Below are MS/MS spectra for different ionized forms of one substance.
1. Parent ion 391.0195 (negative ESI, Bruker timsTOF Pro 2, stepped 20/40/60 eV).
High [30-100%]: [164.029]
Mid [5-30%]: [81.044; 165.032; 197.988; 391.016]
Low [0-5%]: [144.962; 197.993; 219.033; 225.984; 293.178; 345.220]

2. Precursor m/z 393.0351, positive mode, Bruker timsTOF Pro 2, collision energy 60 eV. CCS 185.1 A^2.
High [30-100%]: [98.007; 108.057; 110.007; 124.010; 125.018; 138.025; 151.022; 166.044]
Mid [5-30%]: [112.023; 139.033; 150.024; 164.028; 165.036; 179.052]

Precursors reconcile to 392.0268 from 391.0195 as [M-H]-; 392.0278 from 393.0351 as [M+H]+.
FORMULA	C17H14Cl2N4OS
FRAGMENTS	from the [M-H]- precursor, 197.988 C9H6Cl2N-, 164.029 C7H6N3S-, 144.962 C6H3Cl2-, 81.044 C4H5N2-
SMILES	Cn1cc(-c2ncc(C(=O)NC3CC3c3cccc(Cl)c3Cl)s2)cn1
